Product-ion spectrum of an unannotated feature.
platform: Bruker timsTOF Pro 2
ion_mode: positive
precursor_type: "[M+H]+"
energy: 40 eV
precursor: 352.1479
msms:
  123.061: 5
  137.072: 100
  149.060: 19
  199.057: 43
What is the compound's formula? C17H19F2N3O3
Translate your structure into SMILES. Cc1cc(C(=O)NCc2cc3n(n2)CCCO3)cc(C)c1OC(F)F
